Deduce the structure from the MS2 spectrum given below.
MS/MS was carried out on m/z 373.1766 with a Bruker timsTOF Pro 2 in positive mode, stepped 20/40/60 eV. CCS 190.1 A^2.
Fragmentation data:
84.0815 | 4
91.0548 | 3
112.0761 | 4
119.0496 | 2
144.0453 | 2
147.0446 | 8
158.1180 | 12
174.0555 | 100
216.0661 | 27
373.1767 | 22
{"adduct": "[M+H]+", "neutral_mass": "372.1685", "diagnostic_ions": "84.0815 = tetrahydropyridinium (piperidine type)", "formula": "C20H24N2O5", "rdbe": "10", "smiles": "CCOC(=O)C1CCCN(C(=O)CCN2C(=O)c3ccc(C)cc3C2=O)C1"}
